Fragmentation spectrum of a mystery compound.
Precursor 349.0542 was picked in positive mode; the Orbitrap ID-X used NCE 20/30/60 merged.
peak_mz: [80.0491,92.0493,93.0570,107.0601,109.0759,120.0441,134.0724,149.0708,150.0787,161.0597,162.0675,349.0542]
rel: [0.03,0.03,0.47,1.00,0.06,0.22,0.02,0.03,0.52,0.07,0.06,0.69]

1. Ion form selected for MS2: [M+H]+
2. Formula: C16H17BrN2O2
3. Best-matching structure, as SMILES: C(=O)(COc1c(C)cc(C)cc1Br)NCc1cccnc1
